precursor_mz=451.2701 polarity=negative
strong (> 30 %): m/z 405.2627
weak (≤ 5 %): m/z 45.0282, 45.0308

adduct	[M+HCOO]-
candidate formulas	C24H38O5 (-0.1 ppm), C20H34F4N4 (-0.2 ppm), C25H42S2 (-2.2 ppm), C17H35F5N4O (-3.0 ppm), C25H39FOS (+3.3 ppm); 15 CHNOPSFCl formulas within 5 ppm
formula	C24H38O5
np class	Terpenoids / Steroids
groups	carboxylic acid, ketone, alcohol, steroid-type tetracycle
smiles	CC(CCC(=O)O)C1CCC2C3C(O)CC4CC(=O)CCC4(C)C3CC(O)C12C
name	7 alpha,12alpha-Dihydroxy-3-ketocholanic acid
reported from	Pimelobacter simplex
instrument	Orbitrap ID-X
collision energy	15% (normalized)
